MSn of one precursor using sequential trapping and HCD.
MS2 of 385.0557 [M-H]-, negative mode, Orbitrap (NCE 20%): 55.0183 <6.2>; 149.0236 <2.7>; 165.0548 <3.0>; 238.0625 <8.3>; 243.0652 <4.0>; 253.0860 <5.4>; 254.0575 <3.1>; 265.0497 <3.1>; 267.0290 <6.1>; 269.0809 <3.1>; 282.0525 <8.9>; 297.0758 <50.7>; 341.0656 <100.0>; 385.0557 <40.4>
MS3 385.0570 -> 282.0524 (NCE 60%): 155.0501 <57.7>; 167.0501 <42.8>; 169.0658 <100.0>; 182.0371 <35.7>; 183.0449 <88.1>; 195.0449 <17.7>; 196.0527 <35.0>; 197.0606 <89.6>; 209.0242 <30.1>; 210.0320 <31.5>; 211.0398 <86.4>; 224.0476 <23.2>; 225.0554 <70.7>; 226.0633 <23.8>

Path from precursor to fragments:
C19H13O9- -(C3H3O4)-> C16H10O5-
Write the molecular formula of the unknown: C19H14O9
Structural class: Organic oxygen compounds > Organooxygen compounds
Identify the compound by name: Stictic acid
Connectivity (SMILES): COc1cc(C)c2c(c1C=O)Oc1c(c(C)c(O)c3c1C(O)OC3=O)OC2=O
